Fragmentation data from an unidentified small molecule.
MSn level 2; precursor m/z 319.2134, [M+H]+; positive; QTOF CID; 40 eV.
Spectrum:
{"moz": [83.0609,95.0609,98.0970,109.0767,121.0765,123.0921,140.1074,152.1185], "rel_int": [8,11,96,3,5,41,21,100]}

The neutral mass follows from [M+H]+ as 319.2134 - 1.0073 = 318.2061 Da.
We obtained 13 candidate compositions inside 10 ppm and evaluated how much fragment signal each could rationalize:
C10H26N10S -0.4 ppm, 100%
C17H26N4O2 +1.7 ppm, 100%
C15H25F3N4 +9.4 ppm, 100%
Tied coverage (C17H26N4O2 / C10H26N10S). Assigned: C17H26N4O2 | +1.7 ppm | RDBE 7
Going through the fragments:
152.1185 C8H14N3+, loss of C9H13NO2
140.1074 C8H14NO+, loss of C9H13N3O
123.0921 C7H11N2+, loss of C10H16N2O2
98.0970 C6H12N+, loss of C11H15N3O2
95.0609 C5H7N2+, loss of C12H20N2O2
Spectrum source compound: CC(=O)NC1(C(=O)N2CCC(c3nccn3C)C2)CCCCC1, C17H26N4O2.
